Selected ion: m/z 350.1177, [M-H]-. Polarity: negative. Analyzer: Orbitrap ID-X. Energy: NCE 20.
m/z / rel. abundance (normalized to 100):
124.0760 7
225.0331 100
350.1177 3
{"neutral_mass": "351.1253", "formula": "C16H21N3O4S", "fragments": "225.0331 C9H9N2O3S-", "class": "Benzenesulfonamides", "groups": "imide, sulfonamide, urea, benzene ring", "smiles": "CC1=C(CC)C(=O)N(C(=O)NCCc2ccc(S(N)(=O)=O)cc2)C1"}
